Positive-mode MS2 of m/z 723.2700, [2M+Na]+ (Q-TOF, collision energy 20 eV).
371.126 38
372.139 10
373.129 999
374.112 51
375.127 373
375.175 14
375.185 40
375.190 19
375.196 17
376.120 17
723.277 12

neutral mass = 350.1397
formula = C18H23ClN2O3
